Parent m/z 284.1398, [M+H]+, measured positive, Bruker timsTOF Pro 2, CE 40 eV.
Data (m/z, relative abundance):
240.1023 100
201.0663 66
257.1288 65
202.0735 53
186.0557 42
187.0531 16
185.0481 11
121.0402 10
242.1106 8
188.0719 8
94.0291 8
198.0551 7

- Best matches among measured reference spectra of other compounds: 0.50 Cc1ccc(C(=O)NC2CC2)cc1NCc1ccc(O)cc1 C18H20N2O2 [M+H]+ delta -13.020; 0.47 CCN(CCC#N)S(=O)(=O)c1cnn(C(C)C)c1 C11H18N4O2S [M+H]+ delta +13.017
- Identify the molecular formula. C16H17N3O2
- Assign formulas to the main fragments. 188.0719 C11H10NO2+; 121.0402 C6H5N2O+; 94.0291 C5H4NO+
- Structure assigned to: 2,2-dimethyl-4-(4-methylpyrimidine-5-carbonyl)-3,4-dihydro-2H-1,4-benzoxazine
- Which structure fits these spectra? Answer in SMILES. n1cnc(C)c(C(=O)N2CC(C)(C)Oc3ccccc32)c1
